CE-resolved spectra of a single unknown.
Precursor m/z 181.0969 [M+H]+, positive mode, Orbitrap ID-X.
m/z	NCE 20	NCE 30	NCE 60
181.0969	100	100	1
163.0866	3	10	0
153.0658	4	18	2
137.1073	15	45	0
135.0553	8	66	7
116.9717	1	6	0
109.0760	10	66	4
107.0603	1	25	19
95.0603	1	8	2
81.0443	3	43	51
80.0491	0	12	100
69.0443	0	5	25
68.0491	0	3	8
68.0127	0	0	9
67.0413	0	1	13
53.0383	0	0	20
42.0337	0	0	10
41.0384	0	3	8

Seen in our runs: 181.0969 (C9H13N2O2+) tops the low-energy scan, 80.0491 (C5H6N+) tops the high-energy scan.
Q: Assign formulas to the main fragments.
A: 163.0866 C9H11N2O+; 153.0658 C7H9N2O2+; 137.1073 C8H13N2+; 135.0553 C7H7N2O+; 109.0760 C6H9N2+; 107.0603 C6H7N2+; 81.0443 C4H5N2+; 80.0491 C5H6N+
Q: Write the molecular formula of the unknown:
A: C9H12N2O2
Q: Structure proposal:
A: c1(C(=O)O)cnn(CC)c1C1CC1
